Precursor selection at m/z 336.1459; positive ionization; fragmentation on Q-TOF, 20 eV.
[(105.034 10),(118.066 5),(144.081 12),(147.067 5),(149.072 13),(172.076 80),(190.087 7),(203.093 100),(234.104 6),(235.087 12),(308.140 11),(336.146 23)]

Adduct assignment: [M+H]+. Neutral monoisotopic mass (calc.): 335.1382. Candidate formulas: C18H17N5O2 (+1.2 ppm), C13H20F3N5S (-1.6 ppm), C10H21F4N5OS (-5.0 ppm); 49 CHNOPSFCl formulas within 10 ppm. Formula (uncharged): C18H17N5O2. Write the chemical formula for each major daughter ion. 203.093 C10H11N4O+, 172.076 C11H10NO+, 144.081 C10H10N+. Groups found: alcohol, benzene ring, indole. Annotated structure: OC(COc1cccc2[nH]ccc12)Cn1nnc(-c2ccccc2)n1. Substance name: 1-(1H-indol-4-yloxy)-3-(5-phenyl-2H-1,2,3,4-tetrazol-2-yl)propan-2-ol.
